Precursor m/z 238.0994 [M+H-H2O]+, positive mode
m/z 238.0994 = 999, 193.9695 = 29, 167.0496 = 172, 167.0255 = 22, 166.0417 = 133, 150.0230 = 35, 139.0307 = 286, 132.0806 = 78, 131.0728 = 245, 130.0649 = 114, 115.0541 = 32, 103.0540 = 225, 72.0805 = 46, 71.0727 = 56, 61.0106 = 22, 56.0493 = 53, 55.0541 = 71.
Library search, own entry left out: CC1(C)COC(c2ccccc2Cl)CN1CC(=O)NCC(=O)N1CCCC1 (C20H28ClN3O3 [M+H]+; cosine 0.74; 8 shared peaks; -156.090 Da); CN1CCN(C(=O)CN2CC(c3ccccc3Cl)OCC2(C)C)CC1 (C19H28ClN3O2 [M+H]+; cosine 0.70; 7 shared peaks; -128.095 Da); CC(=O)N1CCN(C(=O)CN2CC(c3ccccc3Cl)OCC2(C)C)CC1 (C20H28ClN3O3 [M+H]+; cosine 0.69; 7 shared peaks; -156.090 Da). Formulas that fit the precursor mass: C13H18ClNO2 (+0.3 ppm), C10H19ClFNO3 (-4.2 ppm), C7H13N9S (+4.8 ppm); 10 CHNOPSFCl formulas within 5 ppm. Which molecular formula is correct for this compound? C13H18ClNO2. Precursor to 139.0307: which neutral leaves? C5H9NO. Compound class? Organooxygen compounds / Carbonyl compounds. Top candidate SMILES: CC(NC(C)(C)CO)C(=O)c1cccc(Cl)c1. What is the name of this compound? hydroxybupropion. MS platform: Orbitrap ID-X. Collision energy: NCE 20/45/60 merged.
